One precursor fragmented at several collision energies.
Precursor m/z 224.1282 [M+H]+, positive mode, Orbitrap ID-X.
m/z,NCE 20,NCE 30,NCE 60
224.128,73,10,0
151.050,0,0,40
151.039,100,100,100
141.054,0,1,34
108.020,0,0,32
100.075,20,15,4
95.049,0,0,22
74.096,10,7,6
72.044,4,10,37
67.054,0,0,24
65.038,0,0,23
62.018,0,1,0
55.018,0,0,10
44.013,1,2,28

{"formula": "C12H17NO3", "smiles": "CCN(CC)C(=O)c1ccc(O)c(OC)c1", "name": "Ethamivan"}
